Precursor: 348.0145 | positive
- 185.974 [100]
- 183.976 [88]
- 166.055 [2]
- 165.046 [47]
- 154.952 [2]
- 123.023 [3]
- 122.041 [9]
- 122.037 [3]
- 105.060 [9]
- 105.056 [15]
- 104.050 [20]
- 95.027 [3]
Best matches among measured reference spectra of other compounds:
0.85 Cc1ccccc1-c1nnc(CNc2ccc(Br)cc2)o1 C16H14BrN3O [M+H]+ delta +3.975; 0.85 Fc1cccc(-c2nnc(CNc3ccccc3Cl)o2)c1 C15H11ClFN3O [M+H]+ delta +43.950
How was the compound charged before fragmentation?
[M+H]+
What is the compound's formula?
C15H11BrFN3O
Can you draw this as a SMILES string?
Fc1cccc(-c2nnc(CNc3ccc(Br)cc3)o2)c1
MS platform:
Bruker timsTOF Pro 2
Energy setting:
40 eV
CCS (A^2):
176.5
